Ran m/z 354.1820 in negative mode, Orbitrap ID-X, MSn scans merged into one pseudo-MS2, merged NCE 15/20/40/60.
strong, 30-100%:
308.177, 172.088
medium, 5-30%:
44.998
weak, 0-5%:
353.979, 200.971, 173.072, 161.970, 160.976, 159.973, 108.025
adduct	[M+HCOO]-
neutral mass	309.1841
candidate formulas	C9H21F2N9O (+0.3 ppm), C19H23N3O (-1.0 ppm), C14H23F4N3 (+3.2 ppm); 7 CHNOPSFCl formulas within 5 ppm
formula	C19H23N3O
fragments	308.177 C19H22N3O-, 172.088 C10H10N3-
class	Benzodiazines
smiles	Cc1nc2ccc(NC(=O)CC3CC4CCC3C4)cc2nc1C
